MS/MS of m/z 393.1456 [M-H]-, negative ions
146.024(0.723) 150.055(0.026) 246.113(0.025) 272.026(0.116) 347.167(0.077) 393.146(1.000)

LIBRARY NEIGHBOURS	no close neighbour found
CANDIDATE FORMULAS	C22H22N2O5 (0.0 ppm), C25H27ClS (+1.7 ppm), C15H22N8O3S (-1.7 ppm); 67 CHNOPSFCl formulas within 5 ppm
FORMULA	C22H22N2O5
PRECURSOR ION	C22H21N2O5-
FRAGMENTS	146.024 C8H4NO2-
GROUPS	ester; amide; imide; methoxy; benzene ring
SMILES	COC(=O)c1ccc(NC(=O)CCCCCN2C(=O)c3ccccc3C2=O)cc1
INSTRUMENT	Orbitrap ID-X
COLLISION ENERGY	NCE 20%
